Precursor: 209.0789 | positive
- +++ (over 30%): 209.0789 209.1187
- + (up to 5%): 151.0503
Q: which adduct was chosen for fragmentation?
[M+Na]+
Based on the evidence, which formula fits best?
C9H14O4
Formula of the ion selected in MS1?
C9H14NaO4+
Instrument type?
Orbitrap ID-X
Energy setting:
20% (normalized)
